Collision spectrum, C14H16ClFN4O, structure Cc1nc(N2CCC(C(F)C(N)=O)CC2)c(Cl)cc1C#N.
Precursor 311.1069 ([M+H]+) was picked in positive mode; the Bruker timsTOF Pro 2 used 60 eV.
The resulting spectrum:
77.0385 61
79.0539 73 C6H7+
80.0493 18 C5H6N+
81.0699 30 C6H9+
90.0341 21 C6H4N+
105.0448 24 C6H5N2+
115.0294 34 C7H3N2+
117.0452 26 C7H5N2+
123.9955 100
144.0567 19
151.0061 86 C7H4ClN2+
153.0217 29 C7H6ClN2+
168.0325 18 C7H7ClN3+
180.0328 97 C8H7ClN3+
Ion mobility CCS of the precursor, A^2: 168.7
